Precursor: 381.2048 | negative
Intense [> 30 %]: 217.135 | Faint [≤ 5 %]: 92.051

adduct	[M-H]-
neutral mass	382.2117
formula	C20H26N6O2
precursor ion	C20H25N6O2-
smiles	O=C(Nc1ccc(C(=O)N2CCCCCC2)cc1)NC1CCCn2ncnc21
instrument	Bruker timsTOF Pro 2
collision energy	40 eV
ccs	208.3
